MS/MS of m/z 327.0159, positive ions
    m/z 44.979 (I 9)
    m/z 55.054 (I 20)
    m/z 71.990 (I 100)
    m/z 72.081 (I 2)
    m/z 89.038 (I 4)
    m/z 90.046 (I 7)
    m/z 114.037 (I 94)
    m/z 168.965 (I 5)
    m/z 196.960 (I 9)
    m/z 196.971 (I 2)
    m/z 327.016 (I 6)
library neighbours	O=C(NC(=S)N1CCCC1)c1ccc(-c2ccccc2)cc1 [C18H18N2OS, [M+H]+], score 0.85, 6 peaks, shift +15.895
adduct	[M+H]+
formula	C13H15BrN2OS
smiles	C1CCCN1C(=S)NC(=O)c1ccc(C)c(Br)c1
instrument	Orbitrap ID-X, MSn scans merged into one pseudo-MS2
collision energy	stepped or merged NCE 20/30/40/60
